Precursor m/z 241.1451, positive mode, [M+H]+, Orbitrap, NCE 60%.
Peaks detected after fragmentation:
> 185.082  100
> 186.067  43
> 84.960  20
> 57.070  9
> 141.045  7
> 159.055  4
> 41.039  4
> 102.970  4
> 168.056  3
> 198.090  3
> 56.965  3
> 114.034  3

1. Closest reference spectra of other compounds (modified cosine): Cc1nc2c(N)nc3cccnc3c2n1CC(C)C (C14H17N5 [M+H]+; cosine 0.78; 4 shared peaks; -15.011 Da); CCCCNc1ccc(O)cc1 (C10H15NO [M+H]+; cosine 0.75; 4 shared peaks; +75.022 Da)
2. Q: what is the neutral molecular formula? C14H16N4
3. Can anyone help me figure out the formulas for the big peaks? 198.090 C11H10N4+, 185.082 C10H9N4+, 168.056 C10H6N3+, 57.070 C4H9+, 41.039 C3H5+
4. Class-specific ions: 57.070 = butyl cation
5. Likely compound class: Organoheterocyclic compounds > Quinolines and derivatives > Imidazoquinolines
6. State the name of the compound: Imiquimod
7. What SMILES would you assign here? Nc1nc2ccccc2c2c1ncn2CC(C)C
